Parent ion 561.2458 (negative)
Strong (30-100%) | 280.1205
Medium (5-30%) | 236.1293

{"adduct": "[2M-H]-", "formula": "C14H19NO5", "fragments": "280.1205 C14H18NO5-; 236.1293 C13H18NO3-", "smiles": "o1c(CNC(=O)CCC2CCC(C)O2)ccc1C(=O)O", "instrument": "Bruker timsTOF Pro 2", "collision_energy": "20 eV", "ccs": "232.4"}
